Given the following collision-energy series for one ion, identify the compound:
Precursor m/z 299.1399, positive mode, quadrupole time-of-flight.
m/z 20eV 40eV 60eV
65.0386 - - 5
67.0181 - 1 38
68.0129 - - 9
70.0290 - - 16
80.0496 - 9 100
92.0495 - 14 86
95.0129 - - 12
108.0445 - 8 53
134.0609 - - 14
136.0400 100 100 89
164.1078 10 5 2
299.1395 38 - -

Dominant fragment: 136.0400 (C7H6NO2+) at low energy, 80.0496 (C5H6N+) at high energy.
Adduct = [M+H]+
Formula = C17H18N2O3
Smiles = Cc1ccc2c(c1)N(C(=O)c1c[nH]c(C)cc1=O)CC(C)O2
